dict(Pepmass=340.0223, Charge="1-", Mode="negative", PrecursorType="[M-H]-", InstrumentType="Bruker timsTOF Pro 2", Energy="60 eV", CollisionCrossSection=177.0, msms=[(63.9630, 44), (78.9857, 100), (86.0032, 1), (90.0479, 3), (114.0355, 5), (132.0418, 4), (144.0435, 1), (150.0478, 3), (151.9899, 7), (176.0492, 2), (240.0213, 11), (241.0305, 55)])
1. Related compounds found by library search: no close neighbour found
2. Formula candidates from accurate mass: C11H14F2NO5PS (-0.8 ppm), C15H13ClFNO3S (+2.1 ppm), C13H4FN7O4 (-3.8 ppm), C8H17Cl2NO9 (+4.5 ppm); 116 CHNOPSFCl formulas within 10 ppm
3. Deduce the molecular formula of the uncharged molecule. C15H13ClFNO3S
4. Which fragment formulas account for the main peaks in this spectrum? 240.0213 C14H7ClNO-, 78.9857 CH3O2S-, 63.9630 O2S-
5. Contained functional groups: amide, sulfone, benzene ring, aryl fluoride, aryl chloride
6. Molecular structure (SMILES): c1cc(C)c(C(=O)Nc2cccc(Cl)c2F)cc1S(C)(=O)=O
